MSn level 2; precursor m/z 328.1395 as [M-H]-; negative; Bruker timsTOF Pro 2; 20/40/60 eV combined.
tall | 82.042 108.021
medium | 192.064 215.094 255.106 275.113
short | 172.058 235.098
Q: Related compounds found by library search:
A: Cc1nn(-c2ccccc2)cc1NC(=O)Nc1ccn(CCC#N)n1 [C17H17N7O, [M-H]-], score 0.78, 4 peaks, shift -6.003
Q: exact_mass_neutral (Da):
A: 329.1463
Q: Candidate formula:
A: C14H18F3N5O
Q: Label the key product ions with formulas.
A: 275.113 C11H14F3N4O-, 255.106 C11H13F2N4O-, 215.094 C11H11N4O-, 192.064 C8H9F3NO-, 172.058 C8H8F2NO-, 108.021 C4H2N3O-
Q: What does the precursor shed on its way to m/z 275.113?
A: C3H3N
Q: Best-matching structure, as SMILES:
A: N#CCCn1ccc(NC(=O)NC(C2CCCC2)C(F)(F)F)n1
